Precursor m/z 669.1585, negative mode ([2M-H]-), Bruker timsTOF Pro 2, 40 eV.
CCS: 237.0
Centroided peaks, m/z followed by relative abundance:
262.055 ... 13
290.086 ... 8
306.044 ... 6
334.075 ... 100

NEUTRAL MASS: 335.0827
FORMULA: C16H17NO5S
FRAGMENTS: 334.075 C16H16NO5S-; 290.086 C15H16NO3S-; 262.055 C13H12NO3S-
SMILES: OC(=O)c1cccc(CNS(=O)(=O)c2cccc(OCC)c2)c1
